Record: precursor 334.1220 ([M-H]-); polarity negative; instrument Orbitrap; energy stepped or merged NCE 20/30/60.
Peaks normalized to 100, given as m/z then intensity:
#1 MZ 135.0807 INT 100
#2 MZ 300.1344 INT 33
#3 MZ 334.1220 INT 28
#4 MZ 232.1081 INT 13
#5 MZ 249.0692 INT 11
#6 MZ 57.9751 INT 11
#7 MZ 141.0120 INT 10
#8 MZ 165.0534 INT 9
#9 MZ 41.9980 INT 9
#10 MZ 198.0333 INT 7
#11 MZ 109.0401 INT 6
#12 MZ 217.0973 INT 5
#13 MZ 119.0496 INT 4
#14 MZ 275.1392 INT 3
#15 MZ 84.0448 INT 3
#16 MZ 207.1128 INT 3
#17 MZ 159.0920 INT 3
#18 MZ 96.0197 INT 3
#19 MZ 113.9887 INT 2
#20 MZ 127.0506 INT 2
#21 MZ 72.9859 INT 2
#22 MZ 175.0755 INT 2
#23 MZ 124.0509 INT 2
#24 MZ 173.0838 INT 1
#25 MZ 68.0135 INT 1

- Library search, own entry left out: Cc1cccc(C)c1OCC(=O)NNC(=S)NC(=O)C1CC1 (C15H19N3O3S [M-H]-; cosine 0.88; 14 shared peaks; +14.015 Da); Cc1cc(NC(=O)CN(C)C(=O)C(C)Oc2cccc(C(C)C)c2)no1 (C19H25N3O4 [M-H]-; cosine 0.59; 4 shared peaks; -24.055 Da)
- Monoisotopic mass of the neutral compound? 335.1304
- Formula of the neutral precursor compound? C16H21N3O3S
- Diagnostic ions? 41.9980 = cyanate
- Functional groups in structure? amide, benzene ring
- What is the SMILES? CC(C)c1ccc(OCC(=O)NNC(=S)NC(=O)C2CC2)cc1
